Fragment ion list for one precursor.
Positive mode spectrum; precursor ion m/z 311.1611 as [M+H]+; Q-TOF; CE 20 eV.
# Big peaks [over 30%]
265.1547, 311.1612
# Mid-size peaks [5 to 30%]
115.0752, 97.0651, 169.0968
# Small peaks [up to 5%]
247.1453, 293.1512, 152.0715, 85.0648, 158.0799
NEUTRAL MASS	310.1529
PRECURSOR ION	C15H23N2O5+
FRAGMENTS	265.1547 C14H21N2O3+, 115.0752 C6H11O2+, 97.0651 C6H9O+
NEUTRAL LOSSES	CH2O2 (formic acid (or H2O + CO)) to 265.1547
FORMULA	C15H22N2O5
RDBE	6
GROUPS	carboxylic acid, amide
SMILES	C(NC(=O)c1cc(C(C)(C)C)on1)(C(=O)O)C1CCCOC1
